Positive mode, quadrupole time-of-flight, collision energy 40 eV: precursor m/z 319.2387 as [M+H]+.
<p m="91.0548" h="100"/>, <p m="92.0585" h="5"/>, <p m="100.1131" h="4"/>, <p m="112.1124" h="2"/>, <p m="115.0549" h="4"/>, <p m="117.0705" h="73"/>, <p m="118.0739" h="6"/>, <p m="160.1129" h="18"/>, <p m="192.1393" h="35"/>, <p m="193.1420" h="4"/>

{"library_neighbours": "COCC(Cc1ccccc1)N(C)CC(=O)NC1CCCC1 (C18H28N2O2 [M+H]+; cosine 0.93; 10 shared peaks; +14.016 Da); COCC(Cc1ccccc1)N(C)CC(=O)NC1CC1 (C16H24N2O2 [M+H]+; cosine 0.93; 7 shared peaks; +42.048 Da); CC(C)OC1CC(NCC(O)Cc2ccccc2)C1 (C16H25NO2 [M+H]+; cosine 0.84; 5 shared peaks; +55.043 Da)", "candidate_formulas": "C12H30N8S (0.0 ppm), C19H30N2O2 (+2.2 ppm), C14H31ClN6 (+4.9 ppm), C17H29F3N2 (+9.9 ppm); 10 CHNOPSFCl formulas within 10 ppm", "formula": "C19H30N2O2", "diagnostic_ions": "91.0548 = benzyl/tropylium", "groups": "amide, methoxy, tertiary amine, benzene ring", "smiles": "COCC(Cc1ccccc1)N(C)CC(=O)NC1CCCCC1"}
